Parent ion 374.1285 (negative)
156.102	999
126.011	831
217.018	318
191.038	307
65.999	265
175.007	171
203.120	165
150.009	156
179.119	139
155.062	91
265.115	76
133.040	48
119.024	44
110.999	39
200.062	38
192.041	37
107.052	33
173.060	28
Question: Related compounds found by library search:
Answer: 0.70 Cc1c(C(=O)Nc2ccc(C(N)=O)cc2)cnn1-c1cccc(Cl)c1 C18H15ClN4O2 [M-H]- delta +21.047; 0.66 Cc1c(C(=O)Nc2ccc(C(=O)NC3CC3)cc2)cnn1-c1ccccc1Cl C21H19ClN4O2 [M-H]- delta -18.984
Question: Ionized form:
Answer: [M-H]-
Question: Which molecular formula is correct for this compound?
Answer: C19H22ClN3O3
Question: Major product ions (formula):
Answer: 217.018 C11H6ClN2O-; 203.120 C12H15N2O-; 191.038 C10H8ClN2-; 175.007 C9H4ClN2-; 156.102 C8H14NO2-
Question: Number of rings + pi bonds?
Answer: 10
Question: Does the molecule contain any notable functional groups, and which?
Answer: carboxylic acid; amide; benzene ring; piperidine; pyrazole; aryl chloride
Question: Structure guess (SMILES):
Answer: Cc1c(C(=O)N2CCCC(CCC(=O)O)C2)cnn1-c1cccc(Cl)c1
Question: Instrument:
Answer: Bruker timsTOF Pro 2
Question: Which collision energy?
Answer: 60 eV
Question: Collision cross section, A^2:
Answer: 198.8
